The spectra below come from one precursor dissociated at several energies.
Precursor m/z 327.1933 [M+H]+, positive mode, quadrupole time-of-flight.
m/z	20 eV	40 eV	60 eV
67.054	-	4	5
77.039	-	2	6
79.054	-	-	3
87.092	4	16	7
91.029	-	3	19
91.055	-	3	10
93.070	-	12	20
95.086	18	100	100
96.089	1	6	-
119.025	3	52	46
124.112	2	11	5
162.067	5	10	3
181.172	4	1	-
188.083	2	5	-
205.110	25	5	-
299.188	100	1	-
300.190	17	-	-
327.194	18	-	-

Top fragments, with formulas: 124.112 C8H14N+, 95.086 C7H11+, 93.070 C7H9+, 91.029 C5H3N2+, 87.092 C4H11N2+. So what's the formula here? C17H22N6O. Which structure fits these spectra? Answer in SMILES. O=C(c1ccc2nnnn2c1)N1CCN(C2CC3CCC2C3)CC1.
